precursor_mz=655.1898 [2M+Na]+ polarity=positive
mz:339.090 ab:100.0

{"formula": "C15H16N4O2S", "precursor_ion": "C30H32N8NaO4S2+", "instrument": "Bruker timsTOF Pro 2", "collision_energy": "20 eV", "ccs": "293.5"}
